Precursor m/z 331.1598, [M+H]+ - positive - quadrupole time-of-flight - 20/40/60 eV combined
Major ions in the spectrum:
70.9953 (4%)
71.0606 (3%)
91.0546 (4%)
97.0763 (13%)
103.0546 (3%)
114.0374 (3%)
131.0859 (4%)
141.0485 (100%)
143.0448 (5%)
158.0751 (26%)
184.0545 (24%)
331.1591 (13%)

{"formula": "C17H22N4OS", "groups": "aniline nitrogen; urea; benzene ring; thiazole", "smiles": "CN(C)c1nc(CNC(=O)NCC2(c3ccccc3)CC2)cs1", "name": "1-{[2-(dimethylamino)-1,3-thiazol-4-yl]methyl}-3-[(1-phenylcyclopropyl)methyl]urea"}
